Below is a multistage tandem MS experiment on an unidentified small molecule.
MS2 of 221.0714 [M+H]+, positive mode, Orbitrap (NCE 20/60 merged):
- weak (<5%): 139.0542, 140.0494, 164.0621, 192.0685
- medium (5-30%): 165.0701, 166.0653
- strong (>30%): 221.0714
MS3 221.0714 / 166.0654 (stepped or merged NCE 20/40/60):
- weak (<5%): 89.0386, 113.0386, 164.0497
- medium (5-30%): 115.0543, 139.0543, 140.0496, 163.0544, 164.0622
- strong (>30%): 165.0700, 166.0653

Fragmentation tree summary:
C14H9N2O+, minus C2HNO gives C12H8N+
FORMULA	C14H8N2O
SMILES	c1cc2c3c(n[nH]c3c1)-c1ccccc1C2=O
NAME	pyrazolanthrone
